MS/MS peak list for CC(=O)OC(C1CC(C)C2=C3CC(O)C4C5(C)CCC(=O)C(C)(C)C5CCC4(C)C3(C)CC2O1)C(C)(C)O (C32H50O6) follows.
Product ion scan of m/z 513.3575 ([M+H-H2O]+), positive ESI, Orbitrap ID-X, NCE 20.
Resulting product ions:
         Ion m/z    Rel. Int. (%)              ion
--------------------------------------------------
          83.049                7           C5H7O+
         109.102                5           C8H13+
         121.102                6           C9H13+
         163.112                5         C11H15O+
         187.148                8          C14H19+
         205.159               11         C14H21O+
         217.158                6         C15H21O+
         219.175                6         C15H23O+
         229.159                5         C16H21O+
         231.175               10         C16H23O+
         297.222                7         C21H29O+
         337.253               19         C24H33O+
         339.268               72         C24H35O+
         363.267                9         C26H35O+
         379.264                9        C26H35O2+
         381.279              100        C26H37O2+
         417.316               15         C30H41O+
         435.325               43        C30H43O2+
         495.346               48        C32H47O4+
         513.359                5        C32H49O5+
